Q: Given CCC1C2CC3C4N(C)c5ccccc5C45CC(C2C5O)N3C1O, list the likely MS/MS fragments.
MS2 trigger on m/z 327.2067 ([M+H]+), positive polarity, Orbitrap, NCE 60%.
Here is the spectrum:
80.049 | 0.18
144.081 | 0.89 C10H10N+
146.097 | 0.15 C10H12N+
157.089 | 0.18 C11H11N+
158.097 | 1.00 C11H12N+
170.097 | 0.23 C12H12N+
182.097 | 0.35 C13H12N+
184.112 | 0.23 C13H14N+
194.097 | 0.27 C14H12N+
196.112 | 0.11 C14H14N+
208.112 | 0.12 C15H14N+
210.128 | 0.32 C15H16N+
212.107 | 0.14 C14H14NO+
220.112 | 0.17 C16H14N+
239.155 | 0.39 C16H19N2+
327.207 | 0.43 C20H27N2O2+
